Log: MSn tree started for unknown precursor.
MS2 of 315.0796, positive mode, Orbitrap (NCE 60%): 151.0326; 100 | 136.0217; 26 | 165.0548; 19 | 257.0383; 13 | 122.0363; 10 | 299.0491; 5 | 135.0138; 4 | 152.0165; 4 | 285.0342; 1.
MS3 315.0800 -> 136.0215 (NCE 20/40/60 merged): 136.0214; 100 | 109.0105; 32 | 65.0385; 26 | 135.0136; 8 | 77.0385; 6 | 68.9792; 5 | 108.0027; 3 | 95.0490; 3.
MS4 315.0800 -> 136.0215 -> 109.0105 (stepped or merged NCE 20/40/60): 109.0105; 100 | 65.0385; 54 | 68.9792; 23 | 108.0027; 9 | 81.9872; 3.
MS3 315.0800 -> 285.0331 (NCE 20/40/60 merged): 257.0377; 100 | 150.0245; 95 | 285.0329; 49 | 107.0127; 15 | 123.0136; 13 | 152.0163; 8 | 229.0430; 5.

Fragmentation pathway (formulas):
C16H15N2O3S+ -(C9H9NO3)-> C7H6NS+ -(CHN)-> C6H5S+
C16H15N2O3S+ -(C2H6)-> C14H9N2O3S+
{"adduct": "[M+H]+", "formula": "C16H14N2O3S", "smiles": "COc1cccc(C(=O)Nc2ccc3ncsc3c2)c1OC", "name": "N-(1,3-benzothiazol-6-yl)-2,3-dimethoxybenzamide"}
